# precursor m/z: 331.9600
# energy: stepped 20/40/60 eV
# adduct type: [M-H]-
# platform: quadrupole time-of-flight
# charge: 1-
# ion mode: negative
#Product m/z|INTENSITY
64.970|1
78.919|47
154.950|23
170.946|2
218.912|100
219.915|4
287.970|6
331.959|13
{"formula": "C11H12BrNO4S", "smiles": "O=C(O)c1ccc(S(=O)(=O)N2CCCC2)c(Br)c1", "name": "3-bromo-4-(pyrrolidine-1-sulfonyl)benzoic acid"}
